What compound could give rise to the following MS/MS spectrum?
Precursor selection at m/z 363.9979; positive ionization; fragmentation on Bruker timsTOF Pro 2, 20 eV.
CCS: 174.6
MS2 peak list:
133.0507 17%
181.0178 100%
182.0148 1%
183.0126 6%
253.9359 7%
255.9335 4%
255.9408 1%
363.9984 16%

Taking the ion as [M+Na]+, the neutral mass is 363.9979 - 22.9892 = 341.0087 Da.
The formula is C14H16BrNO2S (+0.5 ppm, RDBE 7).
With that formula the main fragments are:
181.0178 C6H8NNaO2S+, loss of C8H8Br
133.0507 C6H8NNaO+, loss of C8H8BrOS
Everything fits Cc1cc(Br)ccc1CS(=O)Cc1nc(C)c(C)o1, a C14H16BrNO2S molecule.
